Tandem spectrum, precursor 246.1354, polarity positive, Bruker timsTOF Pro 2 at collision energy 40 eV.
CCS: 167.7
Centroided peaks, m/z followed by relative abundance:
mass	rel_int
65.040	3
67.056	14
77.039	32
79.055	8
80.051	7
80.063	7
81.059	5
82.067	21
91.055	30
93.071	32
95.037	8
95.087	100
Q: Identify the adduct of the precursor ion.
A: [M+H]+
Q: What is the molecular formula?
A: C12H15N5O
Q: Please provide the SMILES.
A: N#Cc1ncn(CC(=O)NCC2(C3CC3)CC2)n1
